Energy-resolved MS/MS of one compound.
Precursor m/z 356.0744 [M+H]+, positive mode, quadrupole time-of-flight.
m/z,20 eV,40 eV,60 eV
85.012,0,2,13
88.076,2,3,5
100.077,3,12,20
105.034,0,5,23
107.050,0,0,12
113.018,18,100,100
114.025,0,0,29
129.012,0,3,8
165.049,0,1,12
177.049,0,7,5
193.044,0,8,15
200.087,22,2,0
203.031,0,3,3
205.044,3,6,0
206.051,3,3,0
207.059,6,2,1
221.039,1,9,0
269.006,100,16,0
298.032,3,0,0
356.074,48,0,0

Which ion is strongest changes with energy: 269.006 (C10H9N2O3S2+) at the low end, 113.018 (C4H5N2S+) at the high end.
formula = C14H17N3O4S2
smiles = Cc1nnc(COc2ccccc2S(=O)(=O)N2CC(CO)C2)s1
